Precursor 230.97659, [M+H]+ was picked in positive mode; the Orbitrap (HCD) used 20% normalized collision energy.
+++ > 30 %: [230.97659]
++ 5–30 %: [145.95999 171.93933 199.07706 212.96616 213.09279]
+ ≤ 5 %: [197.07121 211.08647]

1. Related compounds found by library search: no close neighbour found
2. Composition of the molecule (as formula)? C7H7BrN2O2
3. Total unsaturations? 5
4. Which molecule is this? Mukanadin C
5. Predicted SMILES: O=C1NCC(O)n2cc(Br)cc21
6. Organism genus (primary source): Agelas
